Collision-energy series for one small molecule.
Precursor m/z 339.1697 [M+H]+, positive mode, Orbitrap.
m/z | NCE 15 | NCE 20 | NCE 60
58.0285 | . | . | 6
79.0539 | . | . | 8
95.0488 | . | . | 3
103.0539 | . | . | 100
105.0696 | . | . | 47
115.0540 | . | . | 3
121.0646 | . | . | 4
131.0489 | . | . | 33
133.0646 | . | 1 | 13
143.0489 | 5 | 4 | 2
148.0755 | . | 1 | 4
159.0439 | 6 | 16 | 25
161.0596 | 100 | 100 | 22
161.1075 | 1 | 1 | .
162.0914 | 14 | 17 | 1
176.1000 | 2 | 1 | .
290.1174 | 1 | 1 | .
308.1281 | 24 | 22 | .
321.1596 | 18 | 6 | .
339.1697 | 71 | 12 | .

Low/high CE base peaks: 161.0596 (C10H9O2+) / 103.0539 (C8H7+).
fragments	321.1596 C20H21N2O2+; 308.1281 C19H18NO3+; 162.0914 C10H12NO+; 161.0596 C10H9O2+; 159.0439 C10H7O2+; 133.0646 C9H9O+; 131.0489 C9H7O+; 105.0696 C8H9+
formula	C20H22N2O3
smiles	CNC(=O)c1cccc(CCNC(=O)c2cccc3c2CCOC3)c1
